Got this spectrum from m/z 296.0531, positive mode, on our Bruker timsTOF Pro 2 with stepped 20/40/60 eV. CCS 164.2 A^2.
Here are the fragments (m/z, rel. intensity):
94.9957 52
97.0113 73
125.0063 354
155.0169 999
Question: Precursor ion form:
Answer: [M+H]+
Question: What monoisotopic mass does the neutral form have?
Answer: 295.0449
Question: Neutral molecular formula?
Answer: C12H13N3O2S2
Question: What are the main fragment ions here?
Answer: 155.0169 C7H7O2S+; 125.0063 C6H5OS+; 97.0113 C5H5S+
Question: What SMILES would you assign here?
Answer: c1(C2CC2)nnc(SCc2cc(C(=O)OC)cs2)[nH]1
